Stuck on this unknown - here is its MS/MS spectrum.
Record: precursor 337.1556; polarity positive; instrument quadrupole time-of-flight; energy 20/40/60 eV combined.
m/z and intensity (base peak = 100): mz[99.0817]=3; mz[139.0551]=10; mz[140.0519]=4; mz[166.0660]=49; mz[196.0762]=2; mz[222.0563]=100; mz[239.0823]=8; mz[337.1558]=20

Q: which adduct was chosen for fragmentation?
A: [M+H]+
Q: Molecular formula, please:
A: C20H20N2O3
Q: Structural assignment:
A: C1COC(C)(CNC(=O)c2ccc3nc(-c4ccccc4)oc3c2)C1
